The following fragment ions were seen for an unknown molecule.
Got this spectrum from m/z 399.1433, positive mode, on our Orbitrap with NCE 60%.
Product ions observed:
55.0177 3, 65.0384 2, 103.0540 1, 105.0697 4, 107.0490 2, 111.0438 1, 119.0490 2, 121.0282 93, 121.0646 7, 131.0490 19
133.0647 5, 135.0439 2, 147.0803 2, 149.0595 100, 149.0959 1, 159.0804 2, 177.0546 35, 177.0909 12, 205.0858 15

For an [M+H]+ ion, the uncharged species has mass 399.1433 - 1.0073 = 398.1360 Da.
We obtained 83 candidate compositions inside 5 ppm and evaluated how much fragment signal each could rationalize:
C20H24F2O4S -0.8 ppm, 100%
C17H23ClN4O5 +0.8 ppm, 100%
C16H23N4O6P +1.3 ppm, 100%
C22H22O7 -1.3 ppm, 100%
Result: C22H22O7 (-1.3 ppm, RDBE 12). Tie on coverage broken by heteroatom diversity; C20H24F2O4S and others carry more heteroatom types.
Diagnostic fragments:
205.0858 C12H13O3+, loss of C10H10O4
177.0546 C10H9O3+, loss of C12H14O4
149.0595 C9H9O2+, loss of C13H14O5
131.0490 C9H7O+, loss of C13H16O6
121.0282 C7H5O2+, loss of C15H18O5
Assigned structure CCOc1ccc(C(=O)CCC(=O)OCC(=O)c2ccc3c(c2)OCCO3)cc1; molecular formula C22H22O7.
